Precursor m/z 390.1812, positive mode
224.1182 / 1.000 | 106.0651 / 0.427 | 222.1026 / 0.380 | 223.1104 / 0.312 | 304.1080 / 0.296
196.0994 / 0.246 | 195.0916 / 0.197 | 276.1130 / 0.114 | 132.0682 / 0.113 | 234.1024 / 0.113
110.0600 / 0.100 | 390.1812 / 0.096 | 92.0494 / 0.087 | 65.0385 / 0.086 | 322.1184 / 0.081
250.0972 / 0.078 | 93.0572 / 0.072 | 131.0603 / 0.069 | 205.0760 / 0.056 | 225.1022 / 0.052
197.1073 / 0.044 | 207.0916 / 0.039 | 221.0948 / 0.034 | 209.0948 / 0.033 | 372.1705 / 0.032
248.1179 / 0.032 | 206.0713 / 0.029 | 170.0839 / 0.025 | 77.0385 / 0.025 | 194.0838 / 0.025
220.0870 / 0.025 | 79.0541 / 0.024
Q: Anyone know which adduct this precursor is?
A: [M+H]+
Q: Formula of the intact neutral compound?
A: C23H23N3O3
Q: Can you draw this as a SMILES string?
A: c12nc(-c3ccc(NC(=O)C4CC(C)=CCC4C(=O)O)cc3)cn1cccc2C
Q: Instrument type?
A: Orbitrap ID-X, MSn scans merged into one pseudo-MS2
Q: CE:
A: merged NCE 20/40/45/60
